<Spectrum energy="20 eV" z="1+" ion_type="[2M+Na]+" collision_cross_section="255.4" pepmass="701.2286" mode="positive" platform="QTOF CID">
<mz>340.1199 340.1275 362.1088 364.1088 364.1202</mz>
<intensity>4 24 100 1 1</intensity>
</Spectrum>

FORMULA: C16H16F3N3O2
PRECURSOR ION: C32H32F6N6NaO4+
